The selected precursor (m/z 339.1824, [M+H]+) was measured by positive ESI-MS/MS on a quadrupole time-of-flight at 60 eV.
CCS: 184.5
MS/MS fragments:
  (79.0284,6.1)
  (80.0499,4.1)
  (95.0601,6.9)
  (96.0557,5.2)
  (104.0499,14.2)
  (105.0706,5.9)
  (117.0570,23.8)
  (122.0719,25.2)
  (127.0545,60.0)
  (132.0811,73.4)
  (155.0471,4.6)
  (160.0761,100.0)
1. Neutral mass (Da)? 338.1743
2. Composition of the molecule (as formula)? C19H22N4O2
3. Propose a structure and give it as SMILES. CN(C)Cc1nc(C(C)(C)NC(=O)c2ccc3ccccc3c2)no1
